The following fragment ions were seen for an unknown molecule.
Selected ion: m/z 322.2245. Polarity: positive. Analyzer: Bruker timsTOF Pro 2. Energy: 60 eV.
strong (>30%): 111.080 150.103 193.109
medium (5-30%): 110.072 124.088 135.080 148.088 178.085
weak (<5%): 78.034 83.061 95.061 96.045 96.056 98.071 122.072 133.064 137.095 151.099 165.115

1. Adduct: [M+H]+
2. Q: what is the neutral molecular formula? C16H27N5O2
3. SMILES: CCc1nc2n(n1)CC(NC(=O)N1CCOC(C)(CC)C1)CC2
